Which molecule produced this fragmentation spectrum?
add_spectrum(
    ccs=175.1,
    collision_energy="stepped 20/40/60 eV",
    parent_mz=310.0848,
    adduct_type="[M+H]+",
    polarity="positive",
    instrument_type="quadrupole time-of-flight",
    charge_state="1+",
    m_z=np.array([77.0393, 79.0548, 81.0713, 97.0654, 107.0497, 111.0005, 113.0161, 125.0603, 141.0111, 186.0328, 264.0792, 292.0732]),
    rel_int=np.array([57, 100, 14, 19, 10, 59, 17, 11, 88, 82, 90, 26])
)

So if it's [M+H]+, the molecule itself is 310.0848 - 1.0073 = 309.0775 Da.
Taking C15H16ClNO4 from the 56 candidates at 10 ppm (+2.4 ppm error, RDBE 8).
Reading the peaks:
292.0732 C15H15ClNO3+, loss of water (H2O)
264.0792 C14H15ClNO2+, loss of formic acid (or H2O + CO) (CH2O2)
141.0111 C7H6ClO+, loss of C8H11NO3
113.0161 C6H6Cl+, loss of C9H11NO4
111.0005 C6H4Cl+, loss of C9H13NO4
97.0654 C6H9O+, loss of C9H8ClNO3
81.0713 C6H9+, loss of C9H8ClNO4
79.0548 C6H7+, loss of C9H10ClNO4
77.0393 C6H5+, loss of C9H12ClNO4; phenyl
Structural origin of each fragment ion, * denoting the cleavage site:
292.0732 *C(=O)C1CC(NC(=O)COc2ccc(Cl)cc2)C2CC12
264.0792 *C1CC(NC(=O)COc2ccc(Cl)cc2)C2CC12
141.0111 *COc1ccc(Cl)cc1
113.0161 *c1ccc(Cl)cc1
Candidate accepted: O=C(COc1ccc(Cl)cc1)NC1CC(C(=O)O)C2CC12, C15H16ClNO4.
